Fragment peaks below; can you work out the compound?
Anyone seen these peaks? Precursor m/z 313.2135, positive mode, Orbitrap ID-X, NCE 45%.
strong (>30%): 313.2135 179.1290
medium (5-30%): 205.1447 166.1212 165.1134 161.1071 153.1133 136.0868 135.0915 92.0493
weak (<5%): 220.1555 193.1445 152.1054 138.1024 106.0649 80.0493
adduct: [M+H]+
formula: C17H24N6
name: N,N,4-trimethyl-6-{4-[(pyridin-4-yl)methyl]piperazin-1-yl}pyrimidin-2-amine
smiles: Cc1cc(N2CCN(Cc3ccncc3)CC2)nc(N(C)C)n1
